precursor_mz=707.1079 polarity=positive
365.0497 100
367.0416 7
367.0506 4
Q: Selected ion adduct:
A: [2M+Na]+
Q: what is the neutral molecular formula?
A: C16H11FN4O2S
Q: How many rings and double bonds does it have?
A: 13
Q: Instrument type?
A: Bruker timsTOF Pro 2
Q: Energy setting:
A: stepped 20/40 eV
Q: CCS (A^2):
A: 235.1
